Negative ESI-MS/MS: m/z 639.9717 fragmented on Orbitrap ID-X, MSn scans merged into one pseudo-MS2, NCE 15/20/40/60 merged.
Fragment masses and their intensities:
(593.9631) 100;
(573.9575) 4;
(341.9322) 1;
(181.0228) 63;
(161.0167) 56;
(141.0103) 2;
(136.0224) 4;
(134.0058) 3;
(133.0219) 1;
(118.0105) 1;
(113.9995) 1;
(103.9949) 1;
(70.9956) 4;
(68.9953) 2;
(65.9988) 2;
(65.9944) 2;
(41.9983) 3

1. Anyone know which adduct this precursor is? [M+HCOO]-
2. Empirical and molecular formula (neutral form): C20H14Cl3F6N3O3S
3. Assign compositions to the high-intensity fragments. 593.9631 C20H13Cl3F6N3O3S-, 161.0167 C5H3F2N2O2-, 136.0224 C7H6NS-
4. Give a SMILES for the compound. Cc1cc(C2=NOC(c3cc(Cl)c(Cl)c(Cl)c3)(C(F)(F)F)C2)sc1C(=O)NCC(=O)NCC(F)(F)F
5. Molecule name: Lotilaner
